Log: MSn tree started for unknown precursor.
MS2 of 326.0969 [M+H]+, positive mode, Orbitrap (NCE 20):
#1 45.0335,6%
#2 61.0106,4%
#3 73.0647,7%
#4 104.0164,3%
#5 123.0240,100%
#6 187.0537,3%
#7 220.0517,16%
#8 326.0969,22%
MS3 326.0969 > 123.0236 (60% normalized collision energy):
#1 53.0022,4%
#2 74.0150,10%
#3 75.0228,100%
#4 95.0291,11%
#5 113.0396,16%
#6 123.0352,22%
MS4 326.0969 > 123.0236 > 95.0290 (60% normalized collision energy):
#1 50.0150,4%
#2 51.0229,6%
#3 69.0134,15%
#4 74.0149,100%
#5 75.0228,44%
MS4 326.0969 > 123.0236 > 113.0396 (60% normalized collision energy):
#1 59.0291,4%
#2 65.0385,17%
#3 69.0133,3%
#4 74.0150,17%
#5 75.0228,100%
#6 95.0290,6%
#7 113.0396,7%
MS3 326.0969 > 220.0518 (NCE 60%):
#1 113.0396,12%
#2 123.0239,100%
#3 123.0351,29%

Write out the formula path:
C14H17FN3O3S+ -(C7H13N3O2S)-> C7H4FO+ -(CO)-> C6H4F+
C14H17FN3O3S+ -(C4H10OS)-> C10H7FN3O2+
{"formula": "C14H16FN3O3S", "smiles": "CCOCCSc1nnc(CNC(=O)c2ccc(F)cc2)o1"}
